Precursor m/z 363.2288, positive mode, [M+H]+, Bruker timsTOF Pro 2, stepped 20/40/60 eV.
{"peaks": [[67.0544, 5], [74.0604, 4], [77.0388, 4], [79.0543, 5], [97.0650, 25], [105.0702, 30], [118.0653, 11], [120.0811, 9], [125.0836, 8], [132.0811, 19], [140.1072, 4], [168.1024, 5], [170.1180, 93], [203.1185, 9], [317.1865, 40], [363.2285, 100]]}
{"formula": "C20H30N2O4", "fragments": "317.1865 C18H25N2O3+, 170.1180 C9H16NO2+, 105.0702 C8H9+", "groups": "amide, tertiary amine, benzene ring, morpholine", "smiles": "C1COCCC12CN(CC(=O)NCc1ccccc1COCC)CCO2", "name": "2-{1,9-dioxa-4-azaspiro[5.5]undecan-4-yl}-N-{[2-(ethoxymethyl)phenyl]methyl}acetamide"}
